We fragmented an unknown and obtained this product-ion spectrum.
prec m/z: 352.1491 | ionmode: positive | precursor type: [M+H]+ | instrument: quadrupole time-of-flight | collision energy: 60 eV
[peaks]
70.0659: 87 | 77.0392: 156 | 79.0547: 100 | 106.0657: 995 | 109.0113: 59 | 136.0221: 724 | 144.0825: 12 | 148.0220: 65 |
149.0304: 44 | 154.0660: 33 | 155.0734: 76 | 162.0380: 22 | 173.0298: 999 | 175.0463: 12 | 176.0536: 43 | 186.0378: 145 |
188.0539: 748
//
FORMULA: C20H21N3OS
SMILES: O=C(CCNc1ccccc1)N1CCCC1c1nc2ccccc2s1
